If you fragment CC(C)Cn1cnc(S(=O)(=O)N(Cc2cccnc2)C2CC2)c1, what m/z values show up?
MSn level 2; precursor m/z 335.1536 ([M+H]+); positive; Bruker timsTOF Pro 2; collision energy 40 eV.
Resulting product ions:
92.0501,100 = C6H6N+
133.0768,17 = C8H9N2+
216.1504,8
147.0924,8 = C9H11N2+
187.0545,6
106.0656,6 = C7H8N+
119.0608,6 = C7H7N2+
171.0593,5 = C7H11N2OS+
Ion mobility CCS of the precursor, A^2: 182.1
